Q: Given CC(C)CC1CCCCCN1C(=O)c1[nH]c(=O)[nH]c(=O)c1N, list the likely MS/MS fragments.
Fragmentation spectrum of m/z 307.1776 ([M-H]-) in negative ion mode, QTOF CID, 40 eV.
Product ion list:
strong (>30%): 307.177 [C15H23N4O3-] 264.171 [C14H22N3O2-] 109.004 [C4HN2O2-] 81.993
medium (5-30%): 152.010 [C5H2N3O3-] 126.031 [C4H4N3O2-] 125.023 83.025 [C3H3N2O-]
CCS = 173.8
